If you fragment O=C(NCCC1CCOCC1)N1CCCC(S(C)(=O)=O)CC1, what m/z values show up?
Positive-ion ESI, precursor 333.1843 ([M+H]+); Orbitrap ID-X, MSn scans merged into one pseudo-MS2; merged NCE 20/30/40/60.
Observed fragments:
strong (>30%): 222.079 178.090 [C7H16NO2S+] 98.096 [C6H12N+] 44.049 [C2H6N+]
medium (5-30%): 333.184 [C15H29N2O4S+] 204.069 [C8H14NO3S+] 142.086 [C7H12NO2+] 124.076 [C7H10NO+] 114.055 81.070 [C6H9+] 79.054 [C6H7+] 70.065 [C4H8N+] 55.054 [C4H7+]
weak (<5%): 96.081 [C6H10N+] 88.039 81.000 [CH5O2S+] 69.070 [C5H9+] 62.990 [CH3OS+] 56.049 [C3H6N+] 53.039 [C4H5+]
